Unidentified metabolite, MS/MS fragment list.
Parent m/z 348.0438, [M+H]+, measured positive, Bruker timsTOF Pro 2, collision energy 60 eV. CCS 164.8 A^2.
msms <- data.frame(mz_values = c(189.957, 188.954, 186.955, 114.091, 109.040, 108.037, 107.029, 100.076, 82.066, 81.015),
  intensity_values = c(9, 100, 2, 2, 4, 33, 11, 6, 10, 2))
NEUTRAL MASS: 347.0382
FORMULA: C14H14BrN5O
GROUPS: amide; pyrazole; aryl bromide; alkyne
SMILES: C#CC(C)(CC)NC(=O)c1ccc(-n2cc(Br)cn2)nn1
